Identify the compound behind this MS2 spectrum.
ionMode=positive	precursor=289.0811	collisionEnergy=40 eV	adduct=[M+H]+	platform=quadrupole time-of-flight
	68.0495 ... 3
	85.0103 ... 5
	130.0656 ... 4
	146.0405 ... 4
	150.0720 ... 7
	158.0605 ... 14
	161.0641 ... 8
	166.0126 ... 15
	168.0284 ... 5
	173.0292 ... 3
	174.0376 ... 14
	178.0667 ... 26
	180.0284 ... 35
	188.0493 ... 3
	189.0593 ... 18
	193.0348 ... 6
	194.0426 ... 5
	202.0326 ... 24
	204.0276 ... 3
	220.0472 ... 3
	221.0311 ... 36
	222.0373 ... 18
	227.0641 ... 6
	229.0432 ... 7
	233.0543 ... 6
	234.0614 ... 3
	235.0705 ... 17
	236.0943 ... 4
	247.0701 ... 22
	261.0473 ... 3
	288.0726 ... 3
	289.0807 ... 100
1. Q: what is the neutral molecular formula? C15H13FN2OS
2. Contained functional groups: lactam; benzene ring; thiazole; aryl fluoride
3. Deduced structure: O=C1CCc2cc(-c3csc(C4CC4)n3)c(F)cc2N1
